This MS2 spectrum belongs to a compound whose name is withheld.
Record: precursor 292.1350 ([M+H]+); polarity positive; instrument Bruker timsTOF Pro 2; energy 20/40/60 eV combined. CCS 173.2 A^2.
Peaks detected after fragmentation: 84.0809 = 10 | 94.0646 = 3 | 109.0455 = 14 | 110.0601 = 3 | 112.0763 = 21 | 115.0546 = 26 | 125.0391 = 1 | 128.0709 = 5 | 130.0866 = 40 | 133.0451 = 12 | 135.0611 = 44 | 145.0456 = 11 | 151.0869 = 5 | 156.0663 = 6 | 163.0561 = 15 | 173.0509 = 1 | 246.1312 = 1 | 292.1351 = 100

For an [M+H]+ ion, the uncharged species has mass 292.1350 - 1.0073 = 291.1277 Da.
22 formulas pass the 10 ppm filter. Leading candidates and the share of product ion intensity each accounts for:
C7H20F2N5O3P +1.9 ppm, 77%
C16H18FNO3 +2.2 ppm, 96%
C10H19FN5O2P +5.8 ppm, 66%
C14H15F2N5 -6.3 ppm, 58%
C9H15F2N7O2 +7.5 ppm, 79%
The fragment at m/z 246.1312 argues against C9H15F2N7O2, since only C16H18FNO3 gives a fit, namely C15H17FNO+.
In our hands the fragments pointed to C16H18FNO3: +2.2 ppm, RDBE 8.
So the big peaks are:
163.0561 C10H8FO+, loss of C6H11NO2
145.0456 C10H6F+, loss of C6H13NO3
135.0611 C9H8F+, loss of C7H11NO3
133.0451 C9H6F+, loss of C7H13NO3
130.0866 C6H12NO2+, loss of C10H7FO
115.0546 C9H7+, loss of C7H12FNO3
112.0763 C6H10NO+, loss of C10H9FO2
109.0455 C7H6F+, loss of C9H13NO3; fluorobenzyl
84.0809 C5H10N+, loss of C11H9FO3; tetrahydropyridinium (piperidine type)
The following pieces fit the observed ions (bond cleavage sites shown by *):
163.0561 *C(=O)CC=Cc1cccc(F)c1
135.0611 *CC=Cc1cccc(F)c1
133.0451 *CC=Cc1cccc(F)c1
130.0866 *N1CCC(C(=O)O)CC1
Assigned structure O=C(O)C1CCN(C(=O)CC=Cc2cccc(F)c2)CC1; molecular formula C16H18FNO3.
Stereochemical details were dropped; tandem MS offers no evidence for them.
